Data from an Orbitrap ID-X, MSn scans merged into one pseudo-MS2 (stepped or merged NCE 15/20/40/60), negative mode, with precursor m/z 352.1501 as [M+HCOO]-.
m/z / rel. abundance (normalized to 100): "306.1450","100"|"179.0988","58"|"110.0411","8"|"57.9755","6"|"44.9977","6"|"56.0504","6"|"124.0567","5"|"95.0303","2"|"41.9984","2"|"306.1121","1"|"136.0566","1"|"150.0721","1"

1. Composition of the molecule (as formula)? C16H22FN3S
2. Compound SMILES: c1(F)ccc(N2CCN(C(=S)NC3CCCC3)CC2)cc1
3. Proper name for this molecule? N-cyclopentyl-4-(4-fluorophenyl)piperazine-1-carbothioamide
